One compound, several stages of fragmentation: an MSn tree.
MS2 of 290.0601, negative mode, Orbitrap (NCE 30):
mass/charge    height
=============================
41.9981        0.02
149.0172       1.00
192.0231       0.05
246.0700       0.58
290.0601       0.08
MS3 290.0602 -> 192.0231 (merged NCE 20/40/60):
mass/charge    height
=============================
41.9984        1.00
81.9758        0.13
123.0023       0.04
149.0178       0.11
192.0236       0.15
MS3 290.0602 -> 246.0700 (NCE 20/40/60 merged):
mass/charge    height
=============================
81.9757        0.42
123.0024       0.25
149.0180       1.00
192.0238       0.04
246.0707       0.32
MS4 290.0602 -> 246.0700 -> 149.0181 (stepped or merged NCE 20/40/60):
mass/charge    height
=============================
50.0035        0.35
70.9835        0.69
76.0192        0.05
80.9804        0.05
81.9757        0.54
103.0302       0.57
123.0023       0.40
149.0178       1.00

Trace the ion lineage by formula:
C13H12N3O3S- -(C5H6O2)-> C8H6N3OS-
C13H12N3O3S- -(CO2)-> C12H12N3OS- -(C5H7NO)-> C7H5N2S-
ADDUCT: [M-H]-
FORMULA: C13H13N3O3S
SMILES: Cc1nsc2ncc(C(=O)N3CCC(C(=O)O)C3)cc12
